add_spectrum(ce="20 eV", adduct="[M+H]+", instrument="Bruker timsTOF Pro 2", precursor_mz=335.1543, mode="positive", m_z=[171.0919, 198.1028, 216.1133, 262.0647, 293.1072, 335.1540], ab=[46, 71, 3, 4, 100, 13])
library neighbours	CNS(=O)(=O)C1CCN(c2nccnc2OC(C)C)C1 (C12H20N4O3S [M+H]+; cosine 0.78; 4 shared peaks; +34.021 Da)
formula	C16H22N4O2S
neutral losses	C3H6 (propene) to 293.1072
rdbe	8
groups	aniline nitrogen, sulfonamide, benzene ring, pyrimidine
smiles	Cc1ccc(S(=O)(=O)N(C)C(C)C)cc1NCc1ncccn1
